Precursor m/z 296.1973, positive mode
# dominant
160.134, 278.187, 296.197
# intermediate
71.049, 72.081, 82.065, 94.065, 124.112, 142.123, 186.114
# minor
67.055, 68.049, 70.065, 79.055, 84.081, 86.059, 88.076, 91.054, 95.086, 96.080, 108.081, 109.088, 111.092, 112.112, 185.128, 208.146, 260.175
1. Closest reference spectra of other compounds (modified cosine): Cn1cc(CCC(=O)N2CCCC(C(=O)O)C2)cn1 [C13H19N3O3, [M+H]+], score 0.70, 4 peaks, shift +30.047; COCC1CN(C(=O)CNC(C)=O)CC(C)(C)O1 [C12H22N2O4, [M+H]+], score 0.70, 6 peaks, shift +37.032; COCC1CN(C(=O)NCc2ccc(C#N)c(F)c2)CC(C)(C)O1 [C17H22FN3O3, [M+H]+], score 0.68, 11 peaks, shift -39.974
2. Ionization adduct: [M+H]+
3. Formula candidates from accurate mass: C8H25N9OS (-0.9 ppm), C15H25N3O3 (+1.5 ppm), C13H27F2N3S (+2.2 ppm), C9H26N7O2P (+5.0 ppm), C13H22FN7 (-6.9 ppm); 14 CHNOPSFCl formulas within 10 ppm
4. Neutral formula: C15H25N3O3
5. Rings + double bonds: 5
6. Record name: N-{[1-(cyanomethyl)cyclopropyl]methyl}-6-(2-hydroxyethyl)-2,2-dimethylmorpholine-4-carboxamide
7. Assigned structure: CC1(C)CN(C(=O)NCC2(CC#N)CC2)CC(CCO)O1
8. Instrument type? Bruker timsTOF Pro 2
9. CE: 20/40/60 eV combined
10. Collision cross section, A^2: 168.9
